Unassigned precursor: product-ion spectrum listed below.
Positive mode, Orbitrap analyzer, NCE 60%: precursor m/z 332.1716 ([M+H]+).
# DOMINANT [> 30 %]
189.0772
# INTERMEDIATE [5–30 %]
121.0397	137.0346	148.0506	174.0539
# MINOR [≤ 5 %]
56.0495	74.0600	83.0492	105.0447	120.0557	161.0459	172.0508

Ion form [M+H]+; neutral M computed as 332.1716 - 1.0073 = 331.1643.
18 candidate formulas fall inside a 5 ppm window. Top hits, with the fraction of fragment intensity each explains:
C16H21N5O3 -0.4 ppm, 100%
C16H29NO2S2 +1.1 ppm, 74%
C8H23ClFN9O2 -1.2 ppm, 69%
C12H25F3N3O2P +2.0 ppm, 69%
C10H22N9O2P +2.8 ppm, 32%
Only C16H21N5O3 explains m/z 137.0346, assigning it to C6H5N2O2+; C16H29NO2S2 does not.
We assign C16H21N5O3, which fits the MS/MS peaks best (-0.4 ppm; RDBE = 9).
Explaining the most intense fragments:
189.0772 C9H9N4O+, loss of C7H13NO2
137.0346 C6H5N2O2+, loss of C10H17N3O
121.0397 C6H5N2O+, loss of C10H17N3O2
Putative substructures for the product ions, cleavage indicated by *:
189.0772 *C(=O)Nc1cnc2c(c1)c(C)nn2C
Hit: N-{1,3-dimethyl-1H-pyrazolo[3,4-b]pyridin-5-yl}-2,6-dioxa-9-azaspiro[4.5]decane-9-carboxamide, C16H21N5O3, Cc1nn(C)c2ncc(NC(=O)N3CCOC4(CCOC4)C3)cc12
